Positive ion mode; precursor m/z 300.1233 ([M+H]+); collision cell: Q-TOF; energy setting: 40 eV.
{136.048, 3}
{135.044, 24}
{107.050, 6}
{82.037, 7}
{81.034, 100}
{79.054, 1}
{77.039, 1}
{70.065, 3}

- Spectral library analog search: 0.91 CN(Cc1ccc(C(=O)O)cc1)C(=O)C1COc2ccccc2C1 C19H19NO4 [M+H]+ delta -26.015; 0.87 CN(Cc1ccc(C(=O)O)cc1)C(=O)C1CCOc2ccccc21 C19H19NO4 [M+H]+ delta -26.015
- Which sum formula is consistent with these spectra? C17H17NO4
- Can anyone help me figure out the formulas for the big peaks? 135.044 C8H7O2+, 107.050 C7H7O+, 81.034 C5H5O+, 70.065 C4H8N+
- Sum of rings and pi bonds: 10
- Assigned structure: O=C(C1COc2ccccc2O1)N(Cc1ccco1)C1CC1
